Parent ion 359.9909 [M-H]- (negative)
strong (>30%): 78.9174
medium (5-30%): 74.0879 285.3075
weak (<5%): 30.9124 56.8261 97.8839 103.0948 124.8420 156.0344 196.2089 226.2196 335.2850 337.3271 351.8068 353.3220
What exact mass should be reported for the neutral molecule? 360.9983. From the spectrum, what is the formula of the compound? C13H16BrNO4S. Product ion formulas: 78.9174 Br-. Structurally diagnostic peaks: 78.9174 = bromide. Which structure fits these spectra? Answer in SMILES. CC1CCC(C(=O)O)CN1S(=O)(=O)c1ccccc1Br. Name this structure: 1-(2-bromobenzenesulfonyl)-6-methylpiperidine-3-carboxylic acid. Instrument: Bruker timsTOF Pro 2. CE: 60 eV. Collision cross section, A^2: 175.9.
